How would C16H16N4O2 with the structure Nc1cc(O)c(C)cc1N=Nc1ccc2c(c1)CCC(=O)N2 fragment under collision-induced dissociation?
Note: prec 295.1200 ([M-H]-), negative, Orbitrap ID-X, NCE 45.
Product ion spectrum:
295.1189:28[C16H15N4O2-] 278.0922:5[C16H12N3O2-] 160.0636:3[C9H8N2O-] 148.0511:16[C7H6N3O-] 146.0605:5[C9H8NO-] 135.0559:3[C7H7N2O-] 133.0402:7[C7H5N2O-] 121.0528:3 120.0450:15[C7H6NO-] 119.0371:100 107.0371:3 92.0500:21[C6H6N-]
